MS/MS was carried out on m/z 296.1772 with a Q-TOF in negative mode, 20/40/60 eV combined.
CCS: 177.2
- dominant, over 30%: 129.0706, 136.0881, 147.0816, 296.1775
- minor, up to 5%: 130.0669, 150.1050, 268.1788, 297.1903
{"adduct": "[M-H]-", "candidate_formulas": "C10H25ClFN7 (+0.3 ppm), C18H23N3O (+1.2 ppm), C10H27N5O3S (+3.4 ppm); 15 CHNOPSFCl formulas within 10 ppm", "formula": "C18H23N3O", "fragments": "147.0816 C10H11O-, 136.0881 C7H10N3-, 129.0706 C10H9-", "smiles": "CC(C)c1nccc(NCC2(c3ccccc3)CC(O)C2)n1"}
